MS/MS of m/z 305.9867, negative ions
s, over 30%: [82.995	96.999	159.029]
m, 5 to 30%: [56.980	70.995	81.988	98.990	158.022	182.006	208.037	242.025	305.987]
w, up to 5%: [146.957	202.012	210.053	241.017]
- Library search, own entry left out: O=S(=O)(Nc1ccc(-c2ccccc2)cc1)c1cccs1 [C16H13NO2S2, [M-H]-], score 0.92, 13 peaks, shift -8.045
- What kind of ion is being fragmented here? [M-H]-
- Possible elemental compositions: C7H9Cl2F2N3O4 (+0.5 ppm), C9H5N7O2S2 (-2.1 ppm), C11H8F3NO2S2 (-2.9 ppm), C7H14ClNO6S2 (-3.7 ppm), C17H6FNS2 (+4.6 ppm); 33 CHNOPSFCl formulas within 5 ppm
- Which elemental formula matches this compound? C11H8F3NO2S2
- Major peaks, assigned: 159.029 C7H4F3N-, 158.022 C7H3F3N-, 146.957 C4H3O2S2-
- What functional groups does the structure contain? aniline nitrogen, sulfonamide, benzene ring, thiophene, trifluoromethyl
- What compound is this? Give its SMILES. O=S(=O)(Nc1cccc(C(F)(F)F)c1)c1cccs1
- Instrument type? Orbitrap ID-X
- Energy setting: 60% (normalized)
